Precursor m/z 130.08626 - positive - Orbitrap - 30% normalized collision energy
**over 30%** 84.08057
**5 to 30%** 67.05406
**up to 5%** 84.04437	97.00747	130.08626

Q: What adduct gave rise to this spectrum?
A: [M+H]+
Q: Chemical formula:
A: C6H11NO2
Q: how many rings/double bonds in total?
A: 2
Q: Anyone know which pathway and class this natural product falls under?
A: Amino acids and Peptides; Small peptides; Aminoacids
Q: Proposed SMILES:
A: C(=O)(O)C1(N)CCCC1
Q: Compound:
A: cycloleucine
Q: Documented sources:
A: Streptomyces hydrogenans
